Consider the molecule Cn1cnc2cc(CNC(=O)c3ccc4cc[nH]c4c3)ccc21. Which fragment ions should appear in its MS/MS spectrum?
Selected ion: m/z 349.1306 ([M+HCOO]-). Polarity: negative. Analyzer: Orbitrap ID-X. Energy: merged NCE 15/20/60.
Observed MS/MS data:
41.9980 6 CNO-
44.9977 36
115.0421 4 C8H5N-
116.0499 55 C8H6N-
159.0556 4 C9H7N2O-
204.1027 4
303.1248 100 C18H15N4O-
